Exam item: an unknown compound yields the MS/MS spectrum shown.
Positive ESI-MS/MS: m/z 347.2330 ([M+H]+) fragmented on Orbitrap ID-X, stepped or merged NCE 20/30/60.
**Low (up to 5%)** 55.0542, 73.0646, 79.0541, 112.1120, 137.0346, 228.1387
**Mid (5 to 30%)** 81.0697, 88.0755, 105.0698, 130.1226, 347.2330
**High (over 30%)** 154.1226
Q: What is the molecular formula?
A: C20H30N2O3
Q: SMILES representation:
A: COCc1cccc(CNC(=O)CC2(N3CCOCC3)CCCC2)c1
